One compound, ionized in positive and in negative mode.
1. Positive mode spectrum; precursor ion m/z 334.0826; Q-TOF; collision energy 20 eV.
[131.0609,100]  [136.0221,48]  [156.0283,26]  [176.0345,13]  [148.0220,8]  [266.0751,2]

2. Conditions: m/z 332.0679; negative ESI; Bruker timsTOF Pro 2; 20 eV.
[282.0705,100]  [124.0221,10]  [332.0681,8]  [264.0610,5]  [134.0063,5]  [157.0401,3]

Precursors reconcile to 333.0753 from 334.0826 as [M+H]+, 333.0752 from 332.0679 as [M-H]-.
Anyone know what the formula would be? C16H13F2N3OS. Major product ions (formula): from the [M-H]- precursor, 282.0705 C15H12N3OS-, 157.0401 C9H5N2O-, 134.0063 C7H4NS-, 124.0221 C6H6NS-. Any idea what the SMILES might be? N#Cc1cccc(NCC(=O)Nc2ccccc2SC(F)F)c1.
